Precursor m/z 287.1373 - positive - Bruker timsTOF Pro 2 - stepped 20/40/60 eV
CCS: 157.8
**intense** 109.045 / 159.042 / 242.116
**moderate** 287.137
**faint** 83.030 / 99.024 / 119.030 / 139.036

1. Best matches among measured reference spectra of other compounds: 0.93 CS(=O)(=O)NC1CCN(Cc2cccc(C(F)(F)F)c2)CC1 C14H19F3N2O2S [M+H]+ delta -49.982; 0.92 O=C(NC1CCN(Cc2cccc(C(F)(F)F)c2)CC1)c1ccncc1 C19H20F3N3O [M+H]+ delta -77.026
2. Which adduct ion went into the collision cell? [M+H]+
3. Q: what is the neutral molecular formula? C14H17F3N2O
4. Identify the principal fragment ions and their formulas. 242.116 C13H15F3N+; 159.042 C8H6F3+
5. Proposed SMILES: C1CCCN(Cc2ccccc2C(F)(F)F)C1C(N)=O
